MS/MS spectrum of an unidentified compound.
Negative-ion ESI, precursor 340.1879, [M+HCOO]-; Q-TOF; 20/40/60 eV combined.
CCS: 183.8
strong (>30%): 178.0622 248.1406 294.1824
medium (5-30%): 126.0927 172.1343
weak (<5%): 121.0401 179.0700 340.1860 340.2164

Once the [M+HCOO]- adduct is accounted for, M = 340.1879 - 44.9982 = 295.1897 Da.
Accurate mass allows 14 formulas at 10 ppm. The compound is C15H25N3O3 (+0.4 ppm, 5 rings plus double bonds).
Reading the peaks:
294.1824 C15H24N3O3-, loss of formic acid from the adduct (CH2O2)
248.1406 C13H18N3O2-, loss of C3H8O3
178.0622 C8H8N3O2-, loss of C8H18O3
172.1343 C9H18NO2-, loss of C7H8N2O3
126.0927 C7H12NO-, loss of C9H14N2O4
121.0401 C6H5N2O-, loss of C10H21NO4
Substructures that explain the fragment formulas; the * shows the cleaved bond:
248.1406 *C1CC(O)(CNC(=O)Cc2cnn(C)c2)C1(C)C
178.0622 *C(*)(O)CNC(=O)Cc1cnn(C)c1
172.1343 *NCC1(O)CC(OCC)C1(C)C
126.0927 *NCC1(O)CC(*)C1(C)C
Answer: C15H25N3O3, CCOC1CC(O)(CNC(=O)Cc2cnn(C)c2)C1(C)C
